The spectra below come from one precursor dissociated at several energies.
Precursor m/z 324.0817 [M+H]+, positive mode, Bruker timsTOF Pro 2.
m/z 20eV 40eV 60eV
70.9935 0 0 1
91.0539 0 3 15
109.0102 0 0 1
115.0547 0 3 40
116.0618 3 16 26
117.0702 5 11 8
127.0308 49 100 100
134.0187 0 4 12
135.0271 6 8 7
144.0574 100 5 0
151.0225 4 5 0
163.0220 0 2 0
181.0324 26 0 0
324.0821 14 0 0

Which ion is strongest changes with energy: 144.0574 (C5H7FN3O+) at the low end, 127.0308 (C5H4FN2O+) at the high end.
{"fragments": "144.0574 C5H7FN3O+, 127.0308 C5H4FN2O+, 117.0702 C9H9+, 116.0618 C4H7FN3+, 115.0547 C9H7+, 91.0539 C7H7+", "formula": "C14H14FN3O3S", "smiles": "C1CS(=O)(=O)c2ccccc2C1NC(=O)c1n[nH]c(C)c1F"}
